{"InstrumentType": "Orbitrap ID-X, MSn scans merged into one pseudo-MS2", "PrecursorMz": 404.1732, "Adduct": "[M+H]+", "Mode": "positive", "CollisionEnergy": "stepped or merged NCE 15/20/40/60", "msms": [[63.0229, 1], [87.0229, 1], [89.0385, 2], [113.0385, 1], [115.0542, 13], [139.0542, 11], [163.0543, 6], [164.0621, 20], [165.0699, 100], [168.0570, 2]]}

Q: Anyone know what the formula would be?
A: C22H21N5O3
Q: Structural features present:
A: amide, tertiary amine, benzene ring, piperazine, pyrimidine
Q: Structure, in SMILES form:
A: Nc1c(C(=O)N2CCN(C3c4ccccc4-c4ccccc43)CC2)[nH]c(=O)[nH]c1=O
